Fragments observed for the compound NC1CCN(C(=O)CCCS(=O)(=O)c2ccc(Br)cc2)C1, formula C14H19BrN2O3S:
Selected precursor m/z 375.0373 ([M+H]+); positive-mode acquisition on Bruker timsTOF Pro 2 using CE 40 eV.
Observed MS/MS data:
strong (>30%): 154.9500 155.1182 218.9110 260.9586
medium (5-30%): 70.0660 87.0925 127.0871 202.9163 288.9531
Collision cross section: 179.2
